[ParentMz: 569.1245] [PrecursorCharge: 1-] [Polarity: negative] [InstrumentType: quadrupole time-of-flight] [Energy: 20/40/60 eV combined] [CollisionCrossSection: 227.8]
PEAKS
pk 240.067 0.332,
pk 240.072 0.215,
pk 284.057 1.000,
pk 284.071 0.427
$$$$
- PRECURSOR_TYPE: [2M-H]-
- What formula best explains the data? C12H15NO5S
- Deduce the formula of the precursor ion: C24H29N2O10S2-
- Calculate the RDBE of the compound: 6
